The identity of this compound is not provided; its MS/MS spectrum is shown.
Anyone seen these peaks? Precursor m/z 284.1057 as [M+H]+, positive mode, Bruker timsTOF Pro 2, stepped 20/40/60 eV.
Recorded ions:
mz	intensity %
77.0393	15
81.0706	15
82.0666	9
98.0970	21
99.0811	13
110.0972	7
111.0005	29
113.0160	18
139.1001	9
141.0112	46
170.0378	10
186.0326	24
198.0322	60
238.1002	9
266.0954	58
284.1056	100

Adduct [M+H]+ -> M = 284.1057 - 1.0073 = 283.0984 Da
Of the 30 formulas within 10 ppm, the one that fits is C14H18ClNO3 (+3.2 ppm, RDBE 6).
Fragment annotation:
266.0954 C14H17ClNO2+, loss of water (H2O)
198.0322 C9H9ClNO2+, loss of C5H10O
186.0326 C8H9ClNO2+, loss of C6H10O
141.0112 C7H6ClO+, loss of C7H13NO2
111.0005 C6H4Cl+, loss of C8H15NO3
Likely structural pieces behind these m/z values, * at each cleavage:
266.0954 *CC1(C)CCCN1C(=O)COc1ccccc1Cl
198.0322 *CN(*)C(=O)COc1ccccc1Cl
186.0326 *N(*)C(=O)COc1ccccc1Cl
141.0112 *COc1ccccc1Cl
Thus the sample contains 2-(2-chlorophenoxy)-1-[2-(hydroxymethyl)-2-methylpyrrolidin-1-yl]ethan-1-one (C14H18ClNO3), drawn as CC1(CO)CCCN1C(=O)COc1ccccc1Cl.
